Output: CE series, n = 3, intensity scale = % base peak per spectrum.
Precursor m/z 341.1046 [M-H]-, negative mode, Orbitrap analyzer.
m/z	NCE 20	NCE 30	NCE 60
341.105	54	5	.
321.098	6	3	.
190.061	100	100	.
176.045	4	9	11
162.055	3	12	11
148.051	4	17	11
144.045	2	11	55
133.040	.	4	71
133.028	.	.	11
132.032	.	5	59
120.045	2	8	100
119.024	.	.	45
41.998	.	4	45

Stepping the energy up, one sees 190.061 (C9H8N3O2-) lose its lead to 120.045 (C7H6NO-).
Formula	C17H15FN4O3
Smiles	Cc1ccc(F)c(NC(=O)Cn2cc(-c3nnc(C)o3)ccc2=O)c1
Name	N-(2-FLUORO-5-METHYLPHENYL)-2-[5-(5-METHYL-1,3,4-OXADIAZOL-2-YL)-2-OXO-1,2-DIHYDROPYRIDIN-1-YL]ACETAMIDE
